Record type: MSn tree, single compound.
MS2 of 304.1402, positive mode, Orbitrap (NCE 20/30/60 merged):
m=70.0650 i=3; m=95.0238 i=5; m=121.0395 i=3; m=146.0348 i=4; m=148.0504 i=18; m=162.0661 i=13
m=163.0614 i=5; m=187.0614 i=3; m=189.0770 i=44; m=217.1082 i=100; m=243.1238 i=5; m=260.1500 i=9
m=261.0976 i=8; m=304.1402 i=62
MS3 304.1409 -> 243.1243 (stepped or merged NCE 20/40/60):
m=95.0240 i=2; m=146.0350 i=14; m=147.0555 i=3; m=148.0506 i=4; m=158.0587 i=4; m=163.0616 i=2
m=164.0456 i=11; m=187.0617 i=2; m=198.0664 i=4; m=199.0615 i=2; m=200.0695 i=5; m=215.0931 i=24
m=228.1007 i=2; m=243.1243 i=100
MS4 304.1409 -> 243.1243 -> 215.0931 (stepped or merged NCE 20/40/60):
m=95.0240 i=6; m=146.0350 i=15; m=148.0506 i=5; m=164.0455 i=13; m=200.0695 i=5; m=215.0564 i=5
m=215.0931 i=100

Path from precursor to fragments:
C14H18N5O3+ -(CH3NO2)-> C13H15N4O+ -(C2H4)-> C11H11N4O+
- Adduct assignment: [M+H]+
- Write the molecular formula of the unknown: C14H17N5O3
- Predicted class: Diazinanes / Piperazines
- Structural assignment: CCn1cc(C(=O)O)c(=O)c2cnc(N3CCNCC3)nc21
- State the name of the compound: pipemidic acid
